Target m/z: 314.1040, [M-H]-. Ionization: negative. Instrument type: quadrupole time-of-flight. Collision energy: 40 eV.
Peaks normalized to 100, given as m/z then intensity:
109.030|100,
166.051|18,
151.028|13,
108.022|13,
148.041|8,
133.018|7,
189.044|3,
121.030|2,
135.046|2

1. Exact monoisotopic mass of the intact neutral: 315.1107
2. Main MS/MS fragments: 166.051 C8H8NO3-; 151.028 C7H5NO3-; 109.030 C6H5O2-
3. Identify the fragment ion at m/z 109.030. C6H5O2-
4. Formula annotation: C17H17NO5
5. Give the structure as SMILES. COc1ccc(C(=O)NCC2COc3ccccc3O2)c(O)c1
